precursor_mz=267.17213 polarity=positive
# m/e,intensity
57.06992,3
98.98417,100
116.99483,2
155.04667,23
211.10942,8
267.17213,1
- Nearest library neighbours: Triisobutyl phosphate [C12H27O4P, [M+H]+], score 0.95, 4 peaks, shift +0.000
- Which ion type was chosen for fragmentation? [M+H]+
- Monoisotopic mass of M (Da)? 266.1647
- Elemental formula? C12H27O4P
- Interpreted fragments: 211.10942 C8H20O4P+, 155.04667 C4H12O4P+
- Which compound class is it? Organic acids and derivatives / Organic phosphoric acids and derivatives
- SMILES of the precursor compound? CCCCOP(=O)(OCCCC)OCCCC
- Compound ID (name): Tributyl phosphate
- Instrument: Orbitrap ID-X
- Collision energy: merged NCE 15/20/60
